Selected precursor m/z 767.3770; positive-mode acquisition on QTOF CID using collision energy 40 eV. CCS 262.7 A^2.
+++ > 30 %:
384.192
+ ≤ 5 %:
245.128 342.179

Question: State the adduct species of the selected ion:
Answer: [2M+H]+
Question: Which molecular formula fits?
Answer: C21H25N3O4
Question: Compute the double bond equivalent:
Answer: 11
Question: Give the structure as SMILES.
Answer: C1CCC2C(=O)N(Cc3ccccc3)C(=O)C2N1C(=O)C1CCN(C(C)=O)C1
